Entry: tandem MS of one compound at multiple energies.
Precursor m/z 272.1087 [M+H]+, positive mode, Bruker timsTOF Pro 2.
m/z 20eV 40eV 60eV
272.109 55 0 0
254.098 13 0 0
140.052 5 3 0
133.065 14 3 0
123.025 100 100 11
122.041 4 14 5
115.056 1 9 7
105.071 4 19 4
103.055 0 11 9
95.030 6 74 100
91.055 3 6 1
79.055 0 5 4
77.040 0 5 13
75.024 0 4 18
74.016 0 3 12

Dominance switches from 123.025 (C7H4FO+) to 95.030 (C6H4F+) across the collision energy range.
Fragments: 254.098 C16H13FNO+, 123.025 C7H4FO+, 122.041 C7H5FN+, 95.030 C6H4F+
Formula: C16H14FNO2
Smiles: O=C(NC1(c2ccccc2)COC1)c1cccc(F)c1
